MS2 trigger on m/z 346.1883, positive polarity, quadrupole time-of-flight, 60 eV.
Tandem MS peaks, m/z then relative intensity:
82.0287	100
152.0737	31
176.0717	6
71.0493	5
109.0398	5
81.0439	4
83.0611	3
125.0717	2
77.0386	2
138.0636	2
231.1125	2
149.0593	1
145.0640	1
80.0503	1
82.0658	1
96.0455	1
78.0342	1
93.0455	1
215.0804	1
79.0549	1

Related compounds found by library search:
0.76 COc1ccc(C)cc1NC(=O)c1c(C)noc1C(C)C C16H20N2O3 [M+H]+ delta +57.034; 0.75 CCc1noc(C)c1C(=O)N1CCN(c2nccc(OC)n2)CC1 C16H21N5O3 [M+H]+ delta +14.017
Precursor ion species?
[M+H]+
Formulas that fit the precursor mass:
C11H29Cl2N7O (-0.1 ppm), C17H23N5O3 (+2.7 ppm), C13H28FNO8 (+3.3 ppm), C13H29ClFN3O4 (-5.9 ppm), C10H28N5O6P (+9.6 ppm); 37 CHNOPSFCl formulas within 10 ppm
What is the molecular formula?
C17H23N5O3
Main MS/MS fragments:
176.0717 C10H10NO2+; 109.0398 C5H5N2O+; 82.0287 C4H4NO+
Detected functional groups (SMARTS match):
amide; methoxy; piperazine; pyrimidine
Propose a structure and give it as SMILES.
COc1ccnc(N2CCN(C(=O)c3c(C)noc3C(C)C)CC2)n1
Can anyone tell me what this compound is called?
4-methoxy-2-{4-[3-methyl-5-(propan-2-yl)-1,2-oxazole-4-carbonyl]piperazin-1-yl}pyrimidine
